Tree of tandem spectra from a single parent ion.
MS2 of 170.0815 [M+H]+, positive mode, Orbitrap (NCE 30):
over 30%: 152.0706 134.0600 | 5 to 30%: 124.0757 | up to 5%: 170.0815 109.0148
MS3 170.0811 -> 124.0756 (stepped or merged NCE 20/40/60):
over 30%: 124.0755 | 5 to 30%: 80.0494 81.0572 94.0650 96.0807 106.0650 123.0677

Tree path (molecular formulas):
C8H12NO3+ -(CH2O2)-> C7H10NO+
- Formula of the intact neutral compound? C8H11NO3
- What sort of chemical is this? Pyridoxines
- Assign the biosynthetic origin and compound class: Alkaloids; Nicotinic acid alkaloids; Pyridine alkaloids
- Give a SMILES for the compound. Oc1c(C)ncc(CO)c1CO
- Name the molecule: pyridoxine
- List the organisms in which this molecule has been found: Homo sapiens, Escherichia coli
